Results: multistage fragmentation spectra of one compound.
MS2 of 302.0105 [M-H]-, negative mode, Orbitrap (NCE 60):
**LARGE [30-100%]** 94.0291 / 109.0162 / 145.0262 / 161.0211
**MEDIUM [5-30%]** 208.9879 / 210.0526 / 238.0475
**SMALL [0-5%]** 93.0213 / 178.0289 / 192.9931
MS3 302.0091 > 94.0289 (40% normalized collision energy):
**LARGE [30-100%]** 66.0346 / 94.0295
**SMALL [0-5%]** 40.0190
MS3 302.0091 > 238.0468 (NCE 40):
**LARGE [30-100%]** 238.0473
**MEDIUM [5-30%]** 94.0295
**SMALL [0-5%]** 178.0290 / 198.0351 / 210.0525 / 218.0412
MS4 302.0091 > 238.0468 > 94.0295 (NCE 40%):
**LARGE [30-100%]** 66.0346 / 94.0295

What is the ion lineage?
C12H7F3NO3S- -(C7H3F3O2S)-> C5H4NO-
Formula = C12H8F3NO3S
Name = 6-{[3-(trifluoromethyl)phenyl]sulfonyl}-3-pyridinol
Smiles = O=S(=O)(c1cccc(C(F)(F)F)c1)c1ccc(O)cn1
